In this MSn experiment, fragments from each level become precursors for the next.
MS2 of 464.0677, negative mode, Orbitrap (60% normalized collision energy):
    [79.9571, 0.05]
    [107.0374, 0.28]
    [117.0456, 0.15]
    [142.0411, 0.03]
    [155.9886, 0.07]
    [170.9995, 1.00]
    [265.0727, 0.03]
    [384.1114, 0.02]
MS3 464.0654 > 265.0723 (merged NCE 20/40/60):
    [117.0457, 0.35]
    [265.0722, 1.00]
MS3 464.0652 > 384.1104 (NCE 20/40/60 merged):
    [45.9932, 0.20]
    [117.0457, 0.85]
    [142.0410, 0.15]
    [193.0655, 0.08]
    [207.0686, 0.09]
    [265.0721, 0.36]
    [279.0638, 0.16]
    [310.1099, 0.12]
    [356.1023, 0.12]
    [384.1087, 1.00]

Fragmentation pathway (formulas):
C21H14N5O6S- -(O3S)-> C21H14N5O3-
- Adduct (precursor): [M-H]-
- What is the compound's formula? C21H15N5O6S
- What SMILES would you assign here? c1cc([N+](=O)[O-])ccc1-c1[nH]n(-c2ccccc2)c(=O)c1N=Nc1ccc(S(=O)(=O)O)cc1
- Proper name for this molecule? PHPS1
